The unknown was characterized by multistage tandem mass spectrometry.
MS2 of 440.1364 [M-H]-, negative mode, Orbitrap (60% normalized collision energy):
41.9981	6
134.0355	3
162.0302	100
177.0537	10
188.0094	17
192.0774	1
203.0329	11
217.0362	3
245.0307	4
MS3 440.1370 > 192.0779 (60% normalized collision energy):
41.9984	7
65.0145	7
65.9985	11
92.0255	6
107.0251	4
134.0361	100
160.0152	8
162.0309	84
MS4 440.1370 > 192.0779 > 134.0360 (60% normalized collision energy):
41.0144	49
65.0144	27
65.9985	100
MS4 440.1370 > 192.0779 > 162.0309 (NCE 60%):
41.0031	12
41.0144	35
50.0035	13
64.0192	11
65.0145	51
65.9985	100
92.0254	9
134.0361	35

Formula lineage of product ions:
C21H19FN5O5- -(C12H9FN2O3)-> C9H10N3O2- -(C3H6O)-> C6H4N3O-
C21H19FN5O5- -(C12H9FN2O3)-> C9H10N3O2- -(C2H6)-> C7H4N3O2-
FORMULA	C21H20FN5O5
SMILES	COc1cc2nc(NC(=O)CN3C(=O)NC(C)(c4ccc(F)cc4)C3=O)[nH]c2cc1OC
